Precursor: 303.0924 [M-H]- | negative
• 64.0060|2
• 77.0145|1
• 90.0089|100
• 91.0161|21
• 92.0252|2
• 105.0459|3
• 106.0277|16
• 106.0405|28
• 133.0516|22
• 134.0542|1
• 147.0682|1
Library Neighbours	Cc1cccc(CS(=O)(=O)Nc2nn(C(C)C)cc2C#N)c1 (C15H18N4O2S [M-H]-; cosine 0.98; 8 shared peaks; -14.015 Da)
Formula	C14H16N4O2S
Fragments	133.0516 C6H5N4-; 105.0459 C6H5N2-; 90.0089 C4N3-
Rdbe	9
Smiles	CC(C)n1cc(C#N)c(NS(=O)(=O)Cc2ccccc2)n1
Instrument	Bruker timsTOF Pro 2
Collision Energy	60 eV
Ccs	173.1
